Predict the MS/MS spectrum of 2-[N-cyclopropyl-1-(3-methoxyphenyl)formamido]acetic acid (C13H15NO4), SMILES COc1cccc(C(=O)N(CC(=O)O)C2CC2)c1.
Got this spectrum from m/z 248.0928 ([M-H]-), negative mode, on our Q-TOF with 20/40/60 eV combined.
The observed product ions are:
92.026(29) (C6H4O-), 93.034(6) (C6H5O-), 96.045(7) (C5H6NO-), 107.051(38) (C7H7O-), 116.051(5) (C8H6N-), 118.031(4) (C7H4NO-), 119.050(6) (C8H7O-), 121.066(5), 131.038(12) (C8H5NO-), 149.061(42) (C9H9O2-), 159.033(12) (C9H5NO2-), 160.040(45) (C9H6NO2-), 164.072(18) (C9H10NO2-), 177.092(10), 186.091(7) (C12H12NO-), 187.063(5) (C11H9NO2-), 188.072(28) (C11H10NO2-), 189.080(23) (C11H11NO2-), 204.104(100) (C12H14NO2-), 248.093(47) (C13H14NO4-)
CCS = 155.7
